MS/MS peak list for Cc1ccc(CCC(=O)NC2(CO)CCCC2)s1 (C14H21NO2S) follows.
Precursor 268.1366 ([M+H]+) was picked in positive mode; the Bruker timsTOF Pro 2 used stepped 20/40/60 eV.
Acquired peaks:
111.027 999 C6H7S+
170.064 137 C8H12NOS+
153.037 113 C8H9OS+
81.071 111 C6H9+
116.108 95 C6H14NO+
98.097 69 C6H12N+
77.039 54 C6H5+
268.137 47 C14H22NO2S+
CCS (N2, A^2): 158.9
